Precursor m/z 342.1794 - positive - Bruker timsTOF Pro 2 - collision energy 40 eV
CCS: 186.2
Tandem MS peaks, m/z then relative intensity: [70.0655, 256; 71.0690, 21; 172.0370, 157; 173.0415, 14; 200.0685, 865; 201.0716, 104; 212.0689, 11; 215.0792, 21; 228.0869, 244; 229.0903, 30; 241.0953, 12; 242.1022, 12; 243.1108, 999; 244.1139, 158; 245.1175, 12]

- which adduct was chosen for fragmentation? [M+H]+
- Suggest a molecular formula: C17H22F3N3O
- SMILES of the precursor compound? O=C(CCN1CCN(c2cccc(C(F)(F)F)c2)CC1)NC1CC1
